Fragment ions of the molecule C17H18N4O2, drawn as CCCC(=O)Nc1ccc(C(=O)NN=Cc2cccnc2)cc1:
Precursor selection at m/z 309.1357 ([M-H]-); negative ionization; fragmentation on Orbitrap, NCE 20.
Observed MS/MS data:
strong (>30%): 309.1348 [C17H17N4O2-]
medium (5-30%): 162.0916 [C10H12NO-] 281.1288
weak (<5%): 205.0974 [C11H13N2O2-]
